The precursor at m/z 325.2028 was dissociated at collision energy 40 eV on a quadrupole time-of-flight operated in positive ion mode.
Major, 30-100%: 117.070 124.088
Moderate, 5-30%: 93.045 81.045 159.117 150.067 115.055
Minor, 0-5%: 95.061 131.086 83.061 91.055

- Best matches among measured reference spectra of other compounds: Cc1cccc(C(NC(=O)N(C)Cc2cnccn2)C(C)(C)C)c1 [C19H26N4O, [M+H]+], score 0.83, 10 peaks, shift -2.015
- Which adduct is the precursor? [M+H]+
- So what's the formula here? C19H24N4O
- Major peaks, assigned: 124.088 C6H10N3+; 117.070 C9H9+; 93.045 C5H5N2+
- Telltale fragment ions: 91.055 = benzyl/tropylium
- What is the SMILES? CC1CCCc2ccccc2C1NC(=O)N(C)Cc1cnccn1
